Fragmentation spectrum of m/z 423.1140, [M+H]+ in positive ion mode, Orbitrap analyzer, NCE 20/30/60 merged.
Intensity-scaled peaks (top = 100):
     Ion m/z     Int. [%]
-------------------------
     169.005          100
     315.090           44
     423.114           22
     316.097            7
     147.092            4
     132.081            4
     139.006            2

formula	C20H23ClN2O4S
name	5-chloro-2-methoxy-N-[1-(propane-1-sulfonyl)-1,2,3,4-tetrahydroquinolin-6-yl]benzamide
smiles	CCCS(=O)(=O)N1CCCc2cc(NC(=O)c3cc(Cl)ccc3OC)ccc21
